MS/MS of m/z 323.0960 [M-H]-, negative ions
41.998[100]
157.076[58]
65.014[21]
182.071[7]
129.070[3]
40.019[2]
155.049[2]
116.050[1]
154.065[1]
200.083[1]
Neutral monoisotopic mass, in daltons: 324.1045. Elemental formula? C17H16N4OS. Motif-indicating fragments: 41.998 = cyanate. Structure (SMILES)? Cc1ccc(-c2cc(C(=O)NN=Cc3sccc3C)[nH]n2)cc1. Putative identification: 3-(4-methylphenyl)-N'-[(3-methyl-2-thienyl)methylene]-1H-pyrazole-5-carbohydrazide. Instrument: Orbitrap ID-X. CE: 60% (normalized).
